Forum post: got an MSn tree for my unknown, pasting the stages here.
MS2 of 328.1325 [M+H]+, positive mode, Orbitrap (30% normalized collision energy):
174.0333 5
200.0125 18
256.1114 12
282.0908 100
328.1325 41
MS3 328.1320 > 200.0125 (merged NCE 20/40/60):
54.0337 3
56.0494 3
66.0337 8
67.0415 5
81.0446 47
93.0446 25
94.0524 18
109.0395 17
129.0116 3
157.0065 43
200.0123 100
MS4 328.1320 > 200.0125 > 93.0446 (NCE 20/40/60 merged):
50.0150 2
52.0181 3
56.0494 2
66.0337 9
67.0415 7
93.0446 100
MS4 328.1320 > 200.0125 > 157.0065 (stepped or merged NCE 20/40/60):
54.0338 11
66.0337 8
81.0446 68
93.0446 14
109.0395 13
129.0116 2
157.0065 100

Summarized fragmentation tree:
C14H22N3O4S+ -(C8H16O)-> C6H6N3O3S+ -(CHNO3S)-> C5H5N2+
C14H22N3O4S+ -(C8H16O)-> C6H6N3O3S+ -(CHNO)-> C5H5N2O2S+
Formula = C14H21N3O4S
Smiles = N(c1ccncc1S(=O)(=O)NC(=O)OCC)C1CCCCC1
